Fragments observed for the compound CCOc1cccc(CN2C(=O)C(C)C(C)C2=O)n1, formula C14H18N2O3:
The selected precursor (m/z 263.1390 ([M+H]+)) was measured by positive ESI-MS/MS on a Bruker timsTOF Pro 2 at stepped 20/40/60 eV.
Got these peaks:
263.1393 966 C14H19N2O3+
235.1082 999 C12H15N2O3+
217.0976 132 C12H13N2O2+
189.1024 34 C11H13N2O+
108.0451 633 C6H6NO+
83.0493 42 C5H7O+
81.0338 106 C5H5O+
80.0497 707 C5H6N+
Ion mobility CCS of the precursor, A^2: 157.9
